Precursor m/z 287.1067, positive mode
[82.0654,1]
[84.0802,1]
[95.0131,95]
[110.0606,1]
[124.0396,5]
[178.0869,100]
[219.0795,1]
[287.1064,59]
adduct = [M+H]+
candidate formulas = C12H18N2O4S (+2.4 ppm), C7H13F3N6O3 (-2.4 ppm), C15H15ClN4 (+3.1 ppm), C17H15FO3 (-3.8 ppm), C12H19ClN4S (-8.6 ppm); 40 CHNOPSFCl formulas within 10 ppm
formula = C12H18N2O4S
groups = amide, sulfonamide, piperidine, furan
smiles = CCS(=O)(=O)NC1CCN(C(=O)c2ccoc2)CC1
instrument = Bruker timsTOF Pro 2
collision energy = 20 eV
ccs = 160.3
